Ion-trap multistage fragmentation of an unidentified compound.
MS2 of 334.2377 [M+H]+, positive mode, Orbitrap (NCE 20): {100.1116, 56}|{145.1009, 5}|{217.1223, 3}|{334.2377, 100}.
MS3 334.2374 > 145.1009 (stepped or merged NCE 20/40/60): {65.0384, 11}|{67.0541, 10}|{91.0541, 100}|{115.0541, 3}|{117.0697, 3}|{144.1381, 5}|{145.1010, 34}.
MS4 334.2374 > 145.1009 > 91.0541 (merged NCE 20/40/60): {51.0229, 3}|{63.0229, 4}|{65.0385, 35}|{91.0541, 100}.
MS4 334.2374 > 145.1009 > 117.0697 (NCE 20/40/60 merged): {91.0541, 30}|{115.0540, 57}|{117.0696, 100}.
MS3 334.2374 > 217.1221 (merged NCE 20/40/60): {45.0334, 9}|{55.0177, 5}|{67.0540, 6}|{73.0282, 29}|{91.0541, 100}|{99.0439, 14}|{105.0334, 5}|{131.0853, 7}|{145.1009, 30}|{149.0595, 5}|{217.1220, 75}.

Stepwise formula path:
C20H32NO3+ -(C9H19NO3)-> C11H13+ -(C4H6)-> C7H7+
C20H32NO3+ -(C9H19NO3)-> C11H13+ -(C2H4)-> C9H9+
C20H32NO3+ -(C6H15NO)-> C14H17O2+
What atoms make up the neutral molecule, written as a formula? C20H31NO3. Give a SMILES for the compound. CCN(CC)CCOCCOC(=O)C1(c2ccccc2)CCCC1. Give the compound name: carbetapentane.
